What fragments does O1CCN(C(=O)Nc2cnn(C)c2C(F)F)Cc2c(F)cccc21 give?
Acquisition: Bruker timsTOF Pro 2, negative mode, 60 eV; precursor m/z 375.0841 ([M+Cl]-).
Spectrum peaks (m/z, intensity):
105.0333 23
111.0251 127
124.0322 999
125.0450 23
125.0571 33
166.0648 123
